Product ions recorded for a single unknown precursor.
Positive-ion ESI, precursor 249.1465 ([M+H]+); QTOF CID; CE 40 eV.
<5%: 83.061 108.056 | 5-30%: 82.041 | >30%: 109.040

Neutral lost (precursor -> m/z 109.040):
C6H12N4
Candidate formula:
C11H16N6O
functional_groups:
amide; pyrazole
Candidate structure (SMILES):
CC(C)n1ncnc1CNC(=O)c1ccnn1C
